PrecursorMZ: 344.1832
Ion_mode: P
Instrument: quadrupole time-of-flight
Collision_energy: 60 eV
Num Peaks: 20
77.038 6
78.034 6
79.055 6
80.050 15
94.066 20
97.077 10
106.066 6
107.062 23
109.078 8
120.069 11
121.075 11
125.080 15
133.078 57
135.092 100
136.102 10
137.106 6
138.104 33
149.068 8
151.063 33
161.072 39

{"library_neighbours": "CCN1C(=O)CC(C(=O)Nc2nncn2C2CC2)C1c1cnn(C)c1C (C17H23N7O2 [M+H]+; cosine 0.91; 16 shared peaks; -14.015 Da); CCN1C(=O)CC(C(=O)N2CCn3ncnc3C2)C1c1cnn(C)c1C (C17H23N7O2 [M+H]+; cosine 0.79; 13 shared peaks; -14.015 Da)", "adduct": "[M+H]+", "candidate_formulas": "C16H21N7O2 (+0.7 ppm), C15H25F4NO3 (-3.3 ppm), C16H23F6N (+7.2 ppm), C12H27ClFN5O3 (-7.9 ppm); 40 CHNOPSFCl formulas within 10 ppm", "formula": "C16H21N7O2", "fragments": "161.072 C9H9N2O+, 151.063 C6H7N4O+, 138.104 C7H12N3+, 135.092 C8H11N2+, 133.078 C8H9N2+", "smiles": "Cc1c(C2C(C(=O)Nc3nncn3C3CC3)CC(=O)N2C)cnn1C"}
